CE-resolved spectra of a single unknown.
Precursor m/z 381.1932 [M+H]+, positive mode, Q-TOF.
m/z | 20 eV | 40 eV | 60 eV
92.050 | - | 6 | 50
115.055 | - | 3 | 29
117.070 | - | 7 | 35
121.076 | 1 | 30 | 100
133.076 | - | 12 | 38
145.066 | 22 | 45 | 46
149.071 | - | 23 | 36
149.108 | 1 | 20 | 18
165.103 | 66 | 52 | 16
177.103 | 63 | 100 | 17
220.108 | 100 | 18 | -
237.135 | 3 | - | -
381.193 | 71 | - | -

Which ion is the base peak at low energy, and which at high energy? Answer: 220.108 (C11H14N3O2+) and 121.076 (C7H9N2+), respectively.
Q: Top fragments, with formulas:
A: 220.108 C11H14N3O2+, 177.103 C10H13N2O+, 165.103 C9H13N2O+, 149.108 C9H13N2+, 149.071 C8H9N2O+, 145.066 C10H9O+, 133.076 C8H9N2+, 121.076 C7H9N2+
Q: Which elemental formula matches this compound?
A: C21H24N4O3
Q: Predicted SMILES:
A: CC(NC(=O)NCc1cccnc1N1CCOCC1)c1cc2ccccc2o1
Q: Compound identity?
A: 3-[1-(1-benzofuran-2-yl)ethyl]-1-{[2-(morpholin-4-yl)pyridin-3-yl]methyl}urea
